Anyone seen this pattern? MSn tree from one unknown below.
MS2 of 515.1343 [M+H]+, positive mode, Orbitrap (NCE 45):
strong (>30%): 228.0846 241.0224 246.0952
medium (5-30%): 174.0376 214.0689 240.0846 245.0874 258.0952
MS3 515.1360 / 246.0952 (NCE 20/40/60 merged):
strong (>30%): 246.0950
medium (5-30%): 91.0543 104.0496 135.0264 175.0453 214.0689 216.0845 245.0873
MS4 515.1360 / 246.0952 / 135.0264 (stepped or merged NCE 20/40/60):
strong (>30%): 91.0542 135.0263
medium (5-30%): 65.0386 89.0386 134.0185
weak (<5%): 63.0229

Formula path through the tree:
C25H22F3N4O3S+, minus C11H6F3N3O2 gives C14H16NOS+
formula: C25H21F3N4O3S
smiles: c1ccccc1-c1csc(C2(CNC(=O)c3cccc(-c4noc(C(F)(F)F)n4)c3)CCOCC2)n1
